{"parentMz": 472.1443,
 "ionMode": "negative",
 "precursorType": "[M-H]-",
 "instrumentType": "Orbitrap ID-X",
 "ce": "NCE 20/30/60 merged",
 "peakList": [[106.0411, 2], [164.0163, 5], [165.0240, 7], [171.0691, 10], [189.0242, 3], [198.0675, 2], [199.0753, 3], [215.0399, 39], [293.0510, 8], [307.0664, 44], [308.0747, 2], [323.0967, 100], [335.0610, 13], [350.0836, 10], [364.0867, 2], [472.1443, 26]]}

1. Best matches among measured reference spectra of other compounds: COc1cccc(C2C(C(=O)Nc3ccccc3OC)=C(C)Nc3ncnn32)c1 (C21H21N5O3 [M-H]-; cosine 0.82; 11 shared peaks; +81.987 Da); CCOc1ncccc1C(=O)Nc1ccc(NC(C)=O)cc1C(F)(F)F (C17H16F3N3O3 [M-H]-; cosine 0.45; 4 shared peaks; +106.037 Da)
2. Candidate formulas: C25H23N5O3S (-1.2 ppm), C18H26F3NO10 (+1.5 ppm), C22H24FN5O4S (-3.7 ppm), C23H28ClF3NO2P (+3.7 ppm), C17H21F6N5O4 (+3.8 ppm); 142 CHNOPSFCl formulas within 5 ppm
3. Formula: C25H23N5O3S
4. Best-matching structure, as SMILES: COc1ccc(NC(=O)C2=C(C)Nc3nc(-c4cccs4)nn3C2c2ccccc2OC)cc1
